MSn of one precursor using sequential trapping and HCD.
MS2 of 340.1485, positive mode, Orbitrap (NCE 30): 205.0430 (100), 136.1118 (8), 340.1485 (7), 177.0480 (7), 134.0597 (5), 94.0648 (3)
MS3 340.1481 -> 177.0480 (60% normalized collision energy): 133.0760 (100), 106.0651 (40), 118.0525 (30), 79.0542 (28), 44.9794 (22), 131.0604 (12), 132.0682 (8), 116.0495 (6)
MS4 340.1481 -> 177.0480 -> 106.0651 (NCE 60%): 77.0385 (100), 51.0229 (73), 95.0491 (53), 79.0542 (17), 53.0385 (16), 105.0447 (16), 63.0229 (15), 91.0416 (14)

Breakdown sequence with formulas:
C19H22N3OS+ -(C10H13NO)-> C9H9N2S+ -(C2HNS)-> C7H8N+
State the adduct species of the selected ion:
[M+H]+
Deduce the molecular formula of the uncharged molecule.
C19H21N3OS
Structure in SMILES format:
Cc1cccc2[nH]c(SCC(=O)N(c3ccccc3)C(C)C)nc12
